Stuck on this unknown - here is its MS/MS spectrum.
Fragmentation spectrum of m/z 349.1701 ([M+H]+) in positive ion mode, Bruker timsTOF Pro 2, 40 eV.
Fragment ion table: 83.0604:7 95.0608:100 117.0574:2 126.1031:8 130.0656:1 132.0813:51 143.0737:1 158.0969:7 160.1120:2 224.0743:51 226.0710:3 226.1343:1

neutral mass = 348.1620
formula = C17H24N4O2S
smiles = CC(c1cccc(N2CCCS2(=O)=O)c1)N(C)Cc1nccn1C
